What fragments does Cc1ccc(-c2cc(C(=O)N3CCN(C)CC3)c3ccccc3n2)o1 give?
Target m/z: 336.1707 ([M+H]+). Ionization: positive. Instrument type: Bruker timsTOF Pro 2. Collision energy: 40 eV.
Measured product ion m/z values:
data = [
    (167.0742,4,"C12H9N+"),
    (168.0820,8,"C12H10N+"),
    (180.0815,4,"C13H10N+"),
    (182.0979,3,"C13H12N+"),
    (194.0613,6,"C13H8NO+"),
    (208.0763,9,"C14H10NO+"),
    (209.0833,10,"C14H11NO+"),
    (210.0922,100,"C14H12NO+"),
    (224.1074,5),
    (251.1178,5,"C16H15N2O+"),
    (279.1131,9,"C17H15N2O2+"),
    (336.1708,16,"C20H22N3O2+")
]
